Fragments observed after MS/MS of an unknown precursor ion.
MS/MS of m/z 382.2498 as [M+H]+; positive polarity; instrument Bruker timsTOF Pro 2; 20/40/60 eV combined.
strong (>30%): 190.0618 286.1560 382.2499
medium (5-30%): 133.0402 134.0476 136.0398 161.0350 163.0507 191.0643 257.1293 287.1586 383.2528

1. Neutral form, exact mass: 381.2416
2. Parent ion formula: C23H32N3O2+
3. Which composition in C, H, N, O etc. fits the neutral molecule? C23H31N3O2
4. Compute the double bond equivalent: 10
5. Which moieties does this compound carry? amide, pyridine
6. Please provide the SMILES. C1CC2(CCCCC2)N1C(=O)c1cncc(C(=O)N2CCC23CCCCC3)c1
